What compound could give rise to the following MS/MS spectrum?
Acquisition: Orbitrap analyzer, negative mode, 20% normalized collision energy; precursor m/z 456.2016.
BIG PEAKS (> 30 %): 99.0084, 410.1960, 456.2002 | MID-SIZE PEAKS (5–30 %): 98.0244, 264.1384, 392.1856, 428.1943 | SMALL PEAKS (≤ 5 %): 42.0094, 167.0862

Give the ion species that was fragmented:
[M+HCOO]-
In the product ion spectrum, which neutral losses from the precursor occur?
CH2O2 (formic acid from the adduct) to 410.1960
Provide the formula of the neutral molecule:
C24H29NO5
What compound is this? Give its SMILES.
c1(-c2ccccc2)ccc(CC(CC(C)C(=O)OCC)NC(=O)CCC(=O)O)cc1
State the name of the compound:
Sacubitril
